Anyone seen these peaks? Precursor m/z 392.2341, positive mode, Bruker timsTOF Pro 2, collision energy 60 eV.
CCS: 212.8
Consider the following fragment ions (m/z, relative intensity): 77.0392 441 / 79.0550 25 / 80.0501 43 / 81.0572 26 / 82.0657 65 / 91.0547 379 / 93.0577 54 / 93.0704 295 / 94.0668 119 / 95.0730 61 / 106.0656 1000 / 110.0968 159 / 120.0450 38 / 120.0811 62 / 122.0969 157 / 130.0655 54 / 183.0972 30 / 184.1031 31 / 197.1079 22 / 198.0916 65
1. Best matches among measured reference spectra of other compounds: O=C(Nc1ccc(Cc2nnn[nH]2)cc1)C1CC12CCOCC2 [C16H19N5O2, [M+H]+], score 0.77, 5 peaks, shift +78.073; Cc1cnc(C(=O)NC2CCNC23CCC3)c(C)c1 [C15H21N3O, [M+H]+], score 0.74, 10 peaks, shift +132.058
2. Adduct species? [M+H]+
3. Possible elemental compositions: C21H30FN3O3 (-0.8 ppm), C24H29N3O2 (+2.2 ppm), C23H34ClNO2 (-2.5 ppm), C13H29N9O5 (-6.0 ppm); 44 CHNOPSFCl formulas within 10 ppm
4. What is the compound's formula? C24H29N3O2
5. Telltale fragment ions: 91.0547 = benzyl/tropylium, 77.0392 = phenyl
6. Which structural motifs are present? amide, primary amine, benzene ring
7. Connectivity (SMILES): c1cc(CC(=O)N(CC)c2ccccc2)ccc1NC(=O)C1(N)CC2(CCC2)C1
